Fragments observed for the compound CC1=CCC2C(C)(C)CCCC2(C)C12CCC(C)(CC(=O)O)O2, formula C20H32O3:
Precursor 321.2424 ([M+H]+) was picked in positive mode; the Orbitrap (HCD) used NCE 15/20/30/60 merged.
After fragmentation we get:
**intense (> 30 %)** 95.0853 [C7H11+], 157.0860 [C8H13O3+], 163.1482 [C12H19+], 303.2322 [C20H31O2+], 321.2424 [C20H33O3+]
**moderate (5–30 %)** 67.0540 [C5H7+], 69.0696 [C5H9+], 81.0696 [C6H9+], 93.0697 [C7H9+], 105.0696 [C8H9+], 107.0853 [C8H11+], 109.1010 [C8H13+], 119.0854 [C9H11+], 121.1011 [C9H13+], 133.1012 [C10H13+], 149.1326 [C11H17+], 175.1485 [C13H19+], 183.1019 [C10H15O3+], 189.1640 [C14H21+], 243.2110 [C18H27+]
